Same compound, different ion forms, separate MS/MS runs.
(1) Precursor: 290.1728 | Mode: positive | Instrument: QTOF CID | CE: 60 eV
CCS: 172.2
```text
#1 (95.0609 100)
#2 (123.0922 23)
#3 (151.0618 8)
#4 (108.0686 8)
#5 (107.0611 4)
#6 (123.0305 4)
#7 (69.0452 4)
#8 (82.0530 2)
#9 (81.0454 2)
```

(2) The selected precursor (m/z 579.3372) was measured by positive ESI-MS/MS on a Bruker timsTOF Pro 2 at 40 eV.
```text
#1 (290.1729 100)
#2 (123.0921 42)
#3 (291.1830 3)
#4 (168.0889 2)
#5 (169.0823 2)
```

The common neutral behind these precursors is 289.1655 from 290.1728 as [M+H]+; 289.1650 from 579.3372 as [2M+H]+.
FORMULA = C13H19N7O
FRAGMENTS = from the [2M+H]+ precursor, 290.1729 C13H20N7O+; 123.0921 C7H11N2+
SMILES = CCn1ccnc1C(C)NC(=O)c1nc2n(n1)CCCN2
